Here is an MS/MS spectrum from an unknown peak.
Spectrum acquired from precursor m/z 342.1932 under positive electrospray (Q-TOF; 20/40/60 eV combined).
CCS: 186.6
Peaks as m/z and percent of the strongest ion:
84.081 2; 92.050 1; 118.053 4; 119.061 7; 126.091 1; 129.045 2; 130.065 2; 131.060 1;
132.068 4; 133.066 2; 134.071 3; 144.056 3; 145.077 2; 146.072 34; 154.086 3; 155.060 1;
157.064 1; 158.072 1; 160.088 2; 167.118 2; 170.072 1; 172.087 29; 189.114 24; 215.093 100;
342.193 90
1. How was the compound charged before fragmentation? [M+H]+
2. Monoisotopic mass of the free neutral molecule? 341.1852
3. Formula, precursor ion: C18H24N5O2+
4. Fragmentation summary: 215.093 C11H11N4O+; 189.114 C10H13N4+; 172.087 C10H10N3+; 146.072 C8H8N3+; 119.061 C7H7N2+
5. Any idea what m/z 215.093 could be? C11H11N4O+
6. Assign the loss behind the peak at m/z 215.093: C7H13NO
7. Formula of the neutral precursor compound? C18H23N5O2
8. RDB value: 10
9. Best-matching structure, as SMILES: CN1CCCCC(C(=O)NC2CN(c3nc4ccccc4[nH]3)C2)C1=O
10. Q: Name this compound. N-[1-(1H-1,3-benzodiazol-2-yl)azetidin-3-yl]-1-methyl-2-oxoazepane-3-carboxamide
